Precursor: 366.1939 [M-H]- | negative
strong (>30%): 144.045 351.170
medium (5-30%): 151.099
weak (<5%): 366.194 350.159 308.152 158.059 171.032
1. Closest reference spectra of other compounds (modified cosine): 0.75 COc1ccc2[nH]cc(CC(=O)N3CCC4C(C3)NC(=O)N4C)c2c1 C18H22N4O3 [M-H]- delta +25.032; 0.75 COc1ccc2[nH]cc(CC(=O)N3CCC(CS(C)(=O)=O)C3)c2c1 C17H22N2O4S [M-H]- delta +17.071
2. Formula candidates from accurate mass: C20H25N5O2 (+1.0 ppm), C17H29ClF3N3 (+2.6 ppm), C19H30ClN3O2 (-4.0 ppm); 35 CHNOPSFCl formulas within 10 ppm
3. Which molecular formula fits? C20H25N5O2
4. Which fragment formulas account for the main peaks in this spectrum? 351.170 C19H21N5O2-, 151.099 C7H11N4-, 144.045 C9H6NO-
5. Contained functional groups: amide, methoxy, benzene ring, indole, piperidine
6. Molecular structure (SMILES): CCn1cnnc1C1CCN(C(=O)Cc2c[nH]c3ccc(OC)cc23)CC1
7. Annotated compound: 1-[4-(4-ethyl-4H-1,2,4-triazol-3-yl)piperidin-1-yl]-2-(5-methoxy-1H-indol-3-yl)ethan-1-one
8. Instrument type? Bruker timsTOF Pro 2
9. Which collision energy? 40 eV
10. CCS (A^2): 183.7
